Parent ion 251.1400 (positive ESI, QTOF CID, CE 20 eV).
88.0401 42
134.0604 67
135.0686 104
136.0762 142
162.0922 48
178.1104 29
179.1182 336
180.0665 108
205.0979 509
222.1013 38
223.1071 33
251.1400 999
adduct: [M+H]+
formula: C13H18N2O3
neutral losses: C2H6O (ethanol) to 205.0979
smiles: CCOC(=O)N1CCN(c2ccc(O)cc2)CC1
